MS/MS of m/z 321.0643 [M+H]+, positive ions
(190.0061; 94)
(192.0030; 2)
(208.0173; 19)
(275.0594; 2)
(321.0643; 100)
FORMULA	C15H13ClN2O4
FRAGMENTS	190.0061 C10H5ClNO+
SMILES	O=C(O)C1CN(C(=O)c2cc(Cl)cc3cccnc23)CCO1
NAME	4-(6-chloroquinoline-8-carbonyl)morpholine-2-carboxylic acid
INSTRUMENT	Bruker timsTOF Pro 2
COLLISION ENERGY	20 eV
CCS	165.7
